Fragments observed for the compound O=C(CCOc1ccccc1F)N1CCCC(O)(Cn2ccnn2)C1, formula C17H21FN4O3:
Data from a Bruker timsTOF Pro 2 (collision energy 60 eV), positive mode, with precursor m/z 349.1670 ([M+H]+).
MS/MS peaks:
96.081 <100>; 97.045 <29>; 95.030 <25>; 125.040 <21>; 77.039 <20>; 80.051 <19>; 81.058 <17>; 85.066 <11>
CCS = 174.2
